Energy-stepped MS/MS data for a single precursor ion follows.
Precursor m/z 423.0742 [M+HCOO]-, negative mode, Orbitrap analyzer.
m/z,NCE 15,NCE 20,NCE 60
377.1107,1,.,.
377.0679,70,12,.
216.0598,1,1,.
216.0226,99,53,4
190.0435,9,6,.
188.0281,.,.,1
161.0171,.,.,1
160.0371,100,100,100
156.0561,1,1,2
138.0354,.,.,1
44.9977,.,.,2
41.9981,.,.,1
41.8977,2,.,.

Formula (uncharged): C17H13F3N4OS
Resolved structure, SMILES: O=C(NCc1nccnc1-c1ccsc1)Nc1ccc(C(F)(F)F)cc1
